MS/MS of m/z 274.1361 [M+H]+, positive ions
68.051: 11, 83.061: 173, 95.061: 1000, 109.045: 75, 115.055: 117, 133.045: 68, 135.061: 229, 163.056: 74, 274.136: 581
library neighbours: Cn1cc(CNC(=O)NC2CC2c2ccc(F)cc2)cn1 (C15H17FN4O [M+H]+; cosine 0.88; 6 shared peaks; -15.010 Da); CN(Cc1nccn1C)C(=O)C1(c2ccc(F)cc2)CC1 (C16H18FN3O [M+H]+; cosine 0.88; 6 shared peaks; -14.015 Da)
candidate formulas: C14H21ClFNO (-2.7 ppm), C15H16FN3O (+4.0 ppm), C9H18F3N3O3 (-4.4 ppm), C10H22F2NO3P (-6.3 ppm), C12H20FN3OS (-8.4 ppm); 15 CHNOPSFCl formulas within 10 ppm
formula: C15H16FN3O
fragments: 135.061 C9H8F+, 115.055 C9H7+, 83.061 C4H7N2+
diagnostic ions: 109.045 = fluorobenzyl
rdbe: 9
smiles: Cn1cc(CNC(=O)C2(c3ccc(F)cc3)CC2)cn1
instrument: Bruker timsTOF Pro 2
collision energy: 20/40/60 eV combined
